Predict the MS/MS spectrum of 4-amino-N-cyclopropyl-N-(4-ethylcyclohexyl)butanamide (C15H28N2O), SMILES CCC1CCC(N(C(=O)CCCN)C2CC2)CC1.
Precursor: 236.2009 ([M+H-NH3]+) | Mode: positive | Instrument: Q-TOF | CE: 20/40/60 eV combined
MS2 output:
Peak m/z	abundance
69.070	6
84.044	7
126.092	100
236.201	74
Ion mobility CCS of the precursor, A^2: 158.0
